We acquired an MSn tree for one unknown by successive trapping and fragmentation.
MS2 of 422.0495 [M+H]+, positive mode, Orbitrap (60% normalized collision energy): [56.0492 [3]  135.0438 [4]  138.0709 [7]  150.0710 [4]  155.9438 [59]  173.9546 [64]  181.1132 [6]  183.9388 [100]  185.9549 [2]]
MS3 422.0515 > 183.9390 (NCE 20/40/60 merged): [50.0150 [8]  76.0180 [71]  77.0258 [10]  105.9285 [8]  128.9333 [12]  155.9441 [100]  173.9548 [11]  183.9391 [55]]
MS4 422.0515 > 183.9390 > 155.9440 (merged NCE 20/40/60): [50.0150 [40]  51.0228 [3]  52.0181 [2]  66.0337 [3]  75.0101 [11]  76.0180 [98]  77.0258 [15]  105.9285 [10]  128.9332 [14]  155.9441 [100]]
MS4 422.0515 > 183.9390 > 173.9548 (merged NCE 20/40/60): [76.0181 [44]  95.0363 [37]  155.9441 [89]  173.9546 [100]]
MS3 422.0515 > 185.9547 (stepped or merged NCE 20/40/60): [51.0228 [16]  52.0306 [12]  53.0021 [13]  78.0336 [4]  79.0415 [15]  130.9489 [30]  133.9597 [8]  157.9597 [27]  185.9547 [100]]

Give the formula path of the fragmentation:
C18H18BrFN3O3+ -(C12H15FN2O2)-> C6H3BrNO+ -(CO)-> C5H3BrN+
C18H18BrFN3O3+ -(C12H13FN2O2)-> C6H5BrNO+
Q: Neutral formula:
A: C18H17BrFN3O3
Q: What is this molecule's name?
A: 2-[4-(4-fluorophenyl)piperazin-1-yl]-2-oxoethyl 5-bromopyridine-3-carboxylate
Q: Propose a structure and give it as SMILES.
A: O=C(OCC(=O)N1CCN(c2ccc(F)cc2)CC1)c1cncc(Br)c1
